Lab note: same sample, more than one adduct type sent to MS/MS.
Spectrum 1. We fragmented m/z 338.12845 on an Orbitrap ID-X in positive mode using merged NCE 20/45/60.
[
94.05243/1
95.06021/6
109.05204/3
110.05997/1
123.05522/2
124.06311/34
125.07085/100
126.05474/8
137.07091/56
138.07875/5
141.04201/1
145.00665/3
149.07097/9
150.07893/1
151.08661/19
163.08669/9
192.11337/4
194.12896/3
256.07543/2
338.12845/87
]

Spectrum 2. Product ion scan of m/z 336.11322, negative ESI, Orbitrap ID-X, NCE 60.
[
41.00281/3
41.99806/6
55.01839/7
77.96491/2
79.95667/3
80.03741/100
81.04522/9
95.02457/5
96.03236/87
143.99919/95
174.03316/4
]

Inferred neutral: 337.1212 from 338.12845 as [M+H]+, 337.1205 from 336.11322 as [M-H]-
Suggest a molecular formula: C14H19N5O3S. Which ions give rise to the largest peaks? from the [M-H]- precursor, 81.04522 C4H5N2-, 80.03741 C4H4N2-. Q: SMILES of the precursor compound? COc1ccnc(N2CCN(S(=O)(=O)c3cn[nH]c3C)CC2)c1.
